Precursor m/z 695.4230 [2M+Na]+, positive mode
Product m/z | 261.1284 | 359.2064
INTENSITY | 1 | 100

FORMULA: C17H28N4O3
FRAGMENTS: 359.2064 C17H28N4NaO3+
INSTRUMENT: Bruker timsTOF Pro 2
COLLISION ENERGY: 60 eV
CCS: 248.4
